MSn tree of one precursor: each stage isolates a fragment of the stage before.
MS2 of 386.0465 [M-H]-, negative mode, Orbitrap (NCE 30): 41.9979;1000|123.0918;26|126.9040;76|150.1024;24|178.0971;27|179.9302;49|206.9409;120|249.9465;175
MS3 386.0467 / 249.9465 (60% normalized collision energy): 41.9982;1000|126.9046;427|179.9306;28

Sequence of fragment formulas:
C13H17IN5O-, minus C8H12N2 gives C5H5IN3O-
FORMULA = C13H18IN5O
SMILES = Cn1ncc(I)c1C(=O)NCc1cc(C(C)(C)C)n[nH]1
